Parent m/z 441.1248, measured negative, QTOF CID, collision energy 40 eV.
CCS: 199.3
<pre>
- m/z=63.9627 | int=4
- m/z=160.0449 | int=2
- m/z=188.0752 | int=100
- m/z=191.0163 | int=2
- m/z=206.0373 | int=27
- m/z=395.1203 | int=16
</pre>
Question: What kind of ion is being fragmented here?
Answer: [M+HCOO]-
Question: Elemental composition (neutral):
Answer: C19H25ClN2O3S
Question: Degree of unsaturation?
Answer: 8
Question: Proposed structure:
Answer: O=C(NCC1(c2cccc(Cl)c2)CC1)N1CCCC2(CCS(=O)(=O)C2)C1
